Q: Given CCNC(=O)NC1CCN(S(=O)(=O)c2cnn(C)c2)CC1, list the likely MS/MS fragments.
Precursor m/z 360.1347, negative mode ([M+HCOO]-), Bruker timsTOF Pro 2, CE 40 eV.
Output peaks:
{"x": [243.092,145.007,77.965,161.038],
 "relInt": [100,12,9,5],
 "annotation": ["C9H15N4O2S-","C4H5N2O2S-","NO2S-","C5H9N2O2S-"]}
